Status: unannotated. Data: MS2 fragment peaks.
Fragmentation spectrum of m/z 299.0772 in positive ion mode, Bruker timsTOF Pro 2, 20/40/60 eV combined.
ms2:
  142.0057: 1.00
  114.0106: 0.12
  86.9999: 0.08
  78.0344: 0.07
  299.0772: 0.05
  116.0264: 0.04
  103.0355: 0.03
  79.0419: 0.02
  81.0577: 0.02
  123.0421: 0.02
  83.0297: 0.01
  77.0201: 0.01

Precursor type [M+H]+; M(neutral) = 299.0772 - 1.0073 = 298.0699 Da.
Of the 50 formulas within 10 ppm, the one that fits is C11H14ClF3N2O2 (+1.1 ppm, RDBE 4).
Explaining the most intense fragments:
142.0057 C6H5ClNO+, loss of C5H10F3NO
116.0264 C5H7ClN+, loss of C6H8F3NO2
114.0106 C5H5ClN+, loss of C6H10F3NO2
Fragmentation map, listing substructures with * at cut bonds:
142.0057 *C(=O)c1cc(Cl)cn1C
116.0264 *c1cc(Cl)cn1C
114.0106 *c1cc(Cl)cn1C
We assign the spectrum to 4-chloro-1-methyl-N-(1,1,1-trifluoro-2-hydroxypentan-3-yl)-1H-pyrrole-2-carboxamide, formula C11H14ClF3N2O2, SMILES CCC(NC(=O)c1cc(Cl)cn1C)C(O)C(F)(F)F.
